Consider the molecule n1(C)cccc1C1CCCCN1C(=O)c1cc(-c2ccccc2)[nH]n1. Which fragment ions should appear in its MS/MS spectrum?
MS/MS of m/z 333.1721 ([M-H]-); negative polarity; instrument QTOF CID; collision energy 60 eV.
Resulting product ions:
65.0155 <19> C3HN2-,
80.0510 <12> C5H6N-,
102.0359 <9> C7H4N-,
115.0551 <10> C9H7-,
141.0340 <40>,
143.0612 <100> C9H7N2-,
168.0571 <8> C10H6N3-,
171.0553 <12> C10H7N2O-,
197.0712 <7> C12H9N2O-,
198.0668 <7> C11H8N3O-,
210.0671 <6> C12H8N3O-,
252.1140 <8> C15H14N3O-
